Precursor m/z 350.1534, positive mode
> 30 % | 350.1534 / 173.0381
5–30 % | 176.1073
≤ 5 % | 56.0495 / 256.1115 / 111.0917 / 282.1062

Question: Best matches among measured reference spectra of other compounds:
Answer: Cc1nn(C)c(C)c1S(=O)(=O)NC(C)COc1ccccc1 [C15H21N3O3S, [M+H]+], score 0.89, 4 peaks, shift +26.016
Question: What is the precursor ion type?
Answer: [M+H]+
Question: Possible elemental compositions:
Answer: C17H23N3O3S (+0.3 ppm), C17H21ClFN5 (-2.4 ppm), C11H24N7O2PS (+3.3 ppm), C15H28NO4PS (-4.4 ppm); 33 CHNOPSFCl formulas within 5 ppm
Question: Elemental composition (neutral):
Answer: C17H23N3O3S
Question: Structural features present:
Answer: phenol; sulfonamide; benzene ring; piperidine; pyrazole
Question: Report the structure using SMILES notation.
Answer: Cc1nn(C)c(C)c1S(=O)(=O)N1CCC(c2ccc(O)cc2)CC1
Question: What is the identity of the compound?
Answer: 4-{1-[(1,3,5-trimethyl-1H-pyrazol-4-yl)sulfonyl]piperidin-4-yl}phenol
Question: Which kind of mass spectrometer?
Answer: Orbitrap ID-X
Question: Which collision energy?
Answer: NCE 20
